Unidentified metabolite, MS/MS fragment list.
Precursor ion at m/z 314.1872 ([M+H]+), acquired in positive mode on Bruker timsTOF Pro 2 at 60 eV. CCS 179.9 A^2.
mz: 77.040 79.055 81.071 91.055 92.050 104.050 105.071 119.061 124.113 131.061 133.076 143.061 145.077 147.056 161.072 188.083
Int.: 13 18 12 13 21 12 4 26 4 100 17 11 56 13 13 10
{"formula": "C18H23N3O2", "smiles": "O=C(Cn1c(CO)nc2ccccc21)NCCC1=CCCCC1"}
